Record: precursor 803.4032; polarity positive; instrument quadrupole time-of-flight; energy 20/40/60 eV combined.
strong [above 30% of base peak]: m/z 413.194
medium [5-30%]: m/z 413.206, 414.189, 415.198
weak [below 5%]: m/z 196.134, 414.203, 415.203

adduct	[2M+Na]+
formula	C20H27FN4O3
smiles	CCOC1CC(O)(CNC(=O)NCc2ccc(-n3ccnc3)c(F)c2)C1(C)C
